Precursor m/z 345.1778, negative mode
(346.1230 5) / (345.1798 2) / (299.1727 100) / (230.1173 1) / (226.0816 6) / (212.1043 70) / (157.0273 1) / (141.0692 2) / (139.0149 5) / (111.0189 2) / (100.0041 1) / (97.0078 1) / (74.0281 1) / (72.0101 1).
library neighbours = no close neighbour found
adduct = [M+HCOO]-
formula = C13H24N4O4
precursor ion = C14H25N4O6-
fragments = 299.1727 C13H23N4O4-; 226.0816 C9H12N3O4-; 212.1043 C9H14N3O3-; 139.0149 C5H3N2O3-
smiles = CCN(CC)C(=O)CNC(=O)NCC(=O)N1CCOCC1
instrument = Bruker timsTOF Pro 2
collision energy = 20/40/60 eV combined
ccs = 180.9
